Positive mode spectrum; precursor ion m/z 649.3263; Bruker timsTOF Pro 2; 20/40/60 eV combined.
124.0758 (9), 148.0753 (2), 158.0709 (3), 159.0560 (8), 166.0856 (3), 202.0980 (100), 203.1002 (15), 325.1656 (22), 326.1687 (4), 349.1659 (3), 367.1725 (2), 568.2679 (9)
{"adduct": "[2M+H]+", "neutral_mass": "324.1586", "formula": "C18H20N4O2", "precursor_ion": "C36H41N8O4+", "groups": "amide, benzene ring, morpholine, pyrazole", "smiles": "c1(C2COCCN2C(=O)c2n[nH]c3ccc(C)cc23)cccn1C", "name": "5-methyl-3-[3-(1-methyl-1H-pyrrol-2-yl)morpholine-4-carbonyl]-1H-indazole"}
